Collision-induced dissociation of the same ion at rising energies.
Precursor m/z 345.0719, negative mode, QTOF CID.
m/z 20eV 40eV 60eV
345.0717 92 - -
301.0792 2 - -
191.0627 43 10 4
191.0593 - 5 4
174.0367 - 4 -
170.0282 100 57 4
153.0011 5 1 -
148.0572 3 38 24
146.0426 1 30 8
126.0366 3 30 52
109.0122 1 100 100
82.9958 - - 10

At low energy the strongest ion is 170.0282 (C7H8NO2S-), but at high energy 109.0122 (C6H5S-) outgrows it.
1. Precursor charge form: [M-H]-
2. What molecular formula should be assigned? C17H15FN2O3S
3. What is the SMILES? O=C(O)CC(NC(=O)Cc1c[nH]c2ccc(F)cc12)c1cccs1
